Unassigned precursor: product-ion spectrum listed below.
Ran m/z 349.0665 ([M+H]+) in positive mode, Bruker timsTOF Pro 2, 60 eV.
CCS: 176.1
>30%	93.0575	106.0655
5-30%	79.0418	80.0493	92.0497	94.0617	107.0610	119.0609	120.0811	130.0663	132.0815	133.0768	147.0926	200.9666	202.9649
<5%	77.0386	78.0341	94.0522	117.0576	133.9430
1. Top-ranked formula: C15H17BrN4O
2. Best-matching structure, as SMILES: Cc1c(Br)c(C(=O)N(Cc2ccncc2)C2CC2)nn1C
